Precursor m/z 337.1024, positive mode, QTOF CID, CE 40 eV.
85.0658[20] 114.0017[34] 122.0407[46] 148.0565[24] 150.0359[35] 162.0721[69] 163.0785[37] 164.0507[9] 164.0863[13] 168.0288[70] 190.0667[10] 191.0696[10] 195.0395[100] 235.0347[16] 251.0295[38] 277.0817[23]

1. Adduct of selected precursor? [M+H]+
2. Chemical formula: C16H17FN2O3S
3. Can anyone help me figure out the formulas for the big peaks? 195.0395 C9H8FN2S+; 168.0288 C8H7FNS+; 162.0721 C10H9FN+
4. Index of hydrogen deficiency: 9
5. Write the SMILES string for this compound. c1cc(NC(=O)C(OC)C2CC2)cc(F)c1Oc1nc(C)cs1
